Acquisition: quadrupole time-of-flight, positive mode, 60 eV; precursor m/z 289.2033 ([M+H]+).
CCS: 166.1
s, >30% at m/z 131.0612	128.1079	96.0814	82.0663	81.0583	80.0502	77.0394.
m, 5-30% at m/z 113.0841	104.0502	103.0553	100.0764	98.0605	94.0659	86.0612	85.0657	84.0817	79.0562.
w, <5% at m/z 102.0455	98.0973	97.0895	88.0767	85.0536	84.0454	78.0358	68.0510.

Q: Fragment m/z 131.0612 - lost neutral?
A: C8H18N2O
Q: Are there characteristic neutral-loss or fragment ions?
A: 77.0394 = phenyl
Q: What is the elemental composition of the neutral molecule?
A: C16H24N4O
Q: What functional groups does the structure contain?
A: methoxy, tertiary amine, benzene ring, pyrrolidine, pyrazole
Q: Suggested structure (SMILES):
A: COC1CC(CN(C)Cc2ccc3cn[nH]c3c2)N(C)C1
